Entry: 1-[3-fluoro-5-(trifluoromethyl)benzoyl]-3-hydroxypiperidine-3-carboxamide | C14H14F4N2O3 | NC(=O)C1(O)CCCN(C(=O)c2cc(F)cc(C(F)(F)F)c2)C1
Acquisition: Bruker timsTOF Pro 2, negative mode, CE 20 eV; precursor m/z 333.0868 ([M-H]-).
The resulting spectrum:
mz,intensity,formula
200.051,2,C12H7FNO-
220.039,8,C9H6F4NO-
268.059,3,C13H9F3NO2-
270.054,66,C13H8F4NO-
288.065,24,C13H10F4NO2-
295.069,3,C14H10F3N2O2-
297.062,2,
315.077,3,C14H11F4N2O2-
333.087,100,C14H13F4N2O3-
Collision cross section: 168.6
